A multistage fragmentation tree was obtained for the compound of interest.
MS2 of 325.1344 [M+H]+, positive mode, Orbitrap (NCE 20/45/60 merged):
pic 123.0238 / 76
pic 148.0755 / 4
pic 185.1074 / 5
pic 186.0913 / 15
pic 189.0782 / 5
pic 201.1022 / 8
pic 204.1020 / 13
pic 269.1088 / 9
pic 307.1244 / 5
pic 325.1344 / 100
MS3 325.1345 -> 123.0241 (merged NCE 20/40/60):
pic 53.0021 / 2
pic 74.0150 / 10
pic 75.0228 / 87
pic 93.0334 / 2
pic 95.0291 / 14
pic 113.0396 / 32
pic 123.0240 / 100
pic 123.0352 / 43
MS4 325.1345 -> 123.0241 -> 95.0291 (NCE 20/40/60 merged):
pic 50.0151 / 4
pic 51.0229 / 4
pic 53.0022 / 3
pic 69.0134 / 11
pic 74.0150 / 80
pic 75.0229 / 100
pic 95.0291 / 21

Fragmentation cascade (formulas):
C19H18FN2O2+ -(C12H14N2O)-> C7H4FO+ -(CO)-> C6H4F+
Elemental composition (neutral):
C19H17FN2O2
Proposed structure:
Fc1ccccc1C(=O)Nc1cc2c3c(c1)C(C)C(=O)N3CCC2
